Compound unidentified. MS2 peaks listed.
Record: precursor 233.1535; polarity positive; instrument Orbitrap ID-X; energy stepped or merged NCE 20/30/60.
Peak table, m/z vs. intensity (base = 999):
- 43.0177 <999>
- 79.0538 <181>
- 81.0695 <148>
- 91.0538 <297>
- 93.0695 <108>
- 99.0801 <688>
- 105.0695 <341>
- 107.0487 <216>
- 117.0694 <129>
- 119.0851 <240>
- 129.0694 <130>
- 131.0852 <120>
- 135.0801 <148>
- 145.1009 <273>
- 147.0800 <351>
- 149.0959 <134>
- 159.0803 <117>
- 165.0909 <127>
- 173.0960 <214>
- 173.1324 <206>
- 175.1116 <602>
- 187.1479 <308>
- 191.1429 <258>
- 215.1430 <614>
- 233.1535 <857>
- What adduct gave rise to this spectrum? [M+H-H2O]+
- Neutral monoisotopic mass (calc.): 250.1569
- Elemental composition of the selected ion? C15H21O2+
- Main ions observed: 215.1430 C15H19O+; 99.0801 C6H11O+; 43.0177 C2H3O+
- Label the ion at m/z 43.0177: C2H3O+
- Detected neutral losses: H2O (water) to 215.1430
- Assigned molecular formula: C15H22O3
- Total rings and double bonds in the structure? 5
- Any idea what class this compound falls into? Lipids and lipid-like molecules > Prenol lipids
- What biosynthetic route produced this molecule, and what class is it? Terpenoids / Sesquiterpenoids / Guaiane sesquiterpenoids
- Groups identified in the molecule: ketone; alcohol
- Compound: Procurcumadiol
- Report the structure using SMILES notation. C1(=C(C)C)CC2(O)C(CCC2(C)O)C(C)=CC1=O
